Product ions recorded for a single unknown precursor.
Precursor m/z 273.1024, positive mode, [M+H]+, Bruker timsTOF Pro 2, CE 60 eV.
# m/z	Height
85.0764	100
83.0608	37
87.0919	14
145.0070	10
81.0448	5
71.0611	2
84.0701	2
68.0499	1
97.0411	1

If [M+H]+ is correct, the neutral compound is 273.1024 - 1.0073 = 272.0951 Da.
32 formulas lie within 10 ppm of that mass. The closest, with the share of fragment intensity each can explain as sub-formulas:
C10H13F5N2O +1.2 ppm, 100%
C8H10F2N8O +2.1 ppm, 100%
C10H16N4O3S +3.0 ppm, 100%
While C10H16N4O3S and C10H13F5N2O explain an equal share of the peaks, the assignment goes to C10H16N4O3S (+3.0 ppm, RDBE 5).
Interpretation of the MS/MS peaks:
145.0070 C4H5N2O2S+, loss of C6H12N2O
87.0919 C4H11N2+, loss of C6H6N2O3S
85.0764 C4H9N2+, loss of C6H8N2O3S
83.0608 C4H7N2+, loss of C6H10N2O3S
81.0448 C4H5N2+, loss of C6H12N2O3S
Fragment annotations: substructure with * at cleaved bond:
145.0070 *S(=O)(=O)c1cn[nH]c1C
87.0919 *N1CCN(*)CC1
85.0764 *N1CCN(*)CC1
83.0608 *c1cn[nH]c1C
Note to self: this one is CC(=O)N1CCN(S(=O)(=O)c2cn[nH]c2C)CC1, C10H16N4O3S.
